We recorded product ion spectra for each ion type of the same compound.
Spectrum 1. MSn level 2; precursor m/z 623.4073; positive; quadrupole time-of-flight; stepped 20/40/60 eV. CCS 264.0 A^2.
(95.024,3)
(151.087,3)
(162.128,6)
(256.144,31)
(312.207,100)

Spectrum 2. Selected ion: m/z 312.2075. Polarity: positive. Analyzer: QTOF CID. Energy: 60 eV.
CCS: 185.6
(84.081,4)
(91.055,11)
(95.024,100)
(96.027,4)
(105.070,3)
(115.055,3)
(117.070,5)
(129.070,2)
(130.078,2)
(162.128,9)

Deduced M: 311.2000 from 623.4073 as [2M+H]+, 311.2002 from 312.2075 as [M+H]+.
Which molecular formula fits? C19H25N3O. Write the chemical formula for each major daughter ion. from the [M+H]+ precursor, 162.128 C11H16N+, 117.070 C9H9+, 95.024 C4H3N2O+, 91.055 C7H7+, 84.081 C5H10N+. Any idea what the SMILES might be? CC(C)(C)n1cc(C(=O)N2CCC(c3ccccc3)CC2)cn1.
